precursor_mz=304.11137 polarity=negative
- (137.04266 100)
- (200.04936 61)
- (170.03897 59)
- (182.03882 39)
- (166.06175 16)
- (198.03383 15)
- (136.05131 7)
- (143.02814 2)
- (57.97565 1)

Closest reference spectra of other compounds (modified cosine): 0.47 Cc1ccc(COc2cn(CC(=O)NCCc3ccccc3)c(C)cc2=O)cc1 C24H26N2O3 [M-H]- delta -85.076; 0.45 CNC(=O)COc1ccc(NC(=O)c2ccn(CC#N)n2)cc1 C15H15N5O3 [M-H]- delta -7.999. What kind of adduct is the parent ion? [M-H]-. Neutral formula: C15H19N3O2S. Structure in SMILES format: CNC(=O)Cn1c(CO)cnc1SCc1ccccc1C. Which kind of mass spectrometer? Orbitrap ID-X. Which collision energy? NCE 20.
